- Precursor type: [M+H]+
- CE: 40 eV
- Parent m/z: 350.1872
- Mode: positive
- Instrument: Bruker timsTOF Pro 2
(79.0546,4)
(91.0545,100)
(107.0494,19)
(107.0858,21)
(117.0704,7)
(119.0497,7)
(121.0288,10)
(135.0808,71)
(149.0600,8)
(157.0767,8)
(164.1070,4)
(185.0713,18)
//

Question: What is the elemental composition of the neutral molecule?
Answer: C21H23N3O2
Question: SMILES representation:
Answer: CCOc1ccccc1CN(C)C(=O)c1ccc(Cn2cccn2)cc1
